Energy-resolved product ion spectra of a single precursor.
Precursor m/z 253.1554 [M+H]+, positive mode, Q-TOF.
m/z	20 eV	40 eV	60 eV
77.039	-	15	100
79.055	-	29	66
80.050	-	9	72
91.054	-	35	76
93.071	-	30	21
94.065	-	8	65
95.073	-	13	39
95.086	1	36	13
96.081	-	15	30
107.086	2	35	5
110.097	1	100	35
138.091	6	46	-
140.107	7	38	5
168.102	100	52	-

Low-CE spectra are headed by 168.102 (C9H14NO2+); high-CE spectra are headed by 77.039 (C6H5+).
Formula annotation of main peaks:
168.102 C9H14NO2+; 140.107 C8H14NO+; 138.091 C8H12NO+; 110.097 C7H12N+; 107.086 C8H11+; 96.081 C6H10N+; 95.086 C7H11+; 95.073 C6H9N+
What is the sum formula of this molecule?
C13H20N2O3
Give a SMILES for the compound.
C12COCC1C(C)(C)CN2C(=O)C(=O)NC1CC1
What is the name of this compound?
rac-2-[(3aR,6aS)-3,3-dimethyl-hexahydro-1H-furo[3,4-b]pyrrol-1-yl]-N-cyclopropyl-2-oxoacetamide
